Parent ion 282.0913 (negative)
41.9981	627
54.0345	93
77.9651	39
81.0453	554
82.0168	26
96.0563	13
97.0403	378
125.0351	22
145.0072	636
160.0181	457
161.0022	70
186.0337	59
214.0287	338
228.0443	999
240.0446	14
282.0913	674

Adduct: [M-H]-
Neutral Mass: 283.0991
Formula: C12H17N3O3S
Precursor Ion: C12H16N3O3S-
Diagnostic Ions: 41.9981 = cyanate
Rdbe: 6
Groups: amide; sulfonamide; pyrazole
Smiles: CC1CC=CCC1C(=O)NS(=O)(=O)c1ccnn1C
Instrument: Orbitrap ID-X
Collision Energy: NCE 45
